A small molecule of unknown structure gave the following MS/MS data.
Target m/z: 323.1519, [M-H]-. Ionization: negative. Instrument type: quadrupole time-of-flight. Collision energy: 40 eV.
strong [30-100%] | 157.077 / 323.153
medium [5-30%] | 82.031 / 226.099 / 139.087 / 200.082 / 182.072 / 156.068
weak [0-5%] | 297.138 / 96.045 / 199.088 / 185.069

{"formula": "C18H20N4O2", "groups": "amide, lactam, benzene ring, piperazine, imidazole", "smiles": "Cc1[nH]c(-c2ccccc2)nc1C(=O)N1CCN2C(=O)CCC2C1"}
